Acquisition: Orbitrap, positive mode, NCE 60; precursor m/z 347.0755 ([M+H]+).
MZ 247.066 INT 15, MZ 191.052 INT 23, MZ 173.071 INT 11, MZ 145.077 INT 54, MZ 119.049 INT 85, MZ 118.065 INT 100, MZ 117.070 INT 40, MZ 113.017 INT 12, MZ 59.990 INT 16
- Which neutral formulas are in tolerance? C14H14N6OS2 (+3.4 ppm), C12H17F3O6S (-4.5 ppm), C9H20FN4O3PS2 (-4.7 ppm); 60 CHNOPSFCl formulas within 5 ppm
- Molecular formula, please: C14H14N6OS2
- Functional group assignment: amide; thioether; benzene ring; thiazole
- SMILES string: C(=O)(CSc1nnc(-c2ccc(C)cc2)n1N)Nc1nccs1
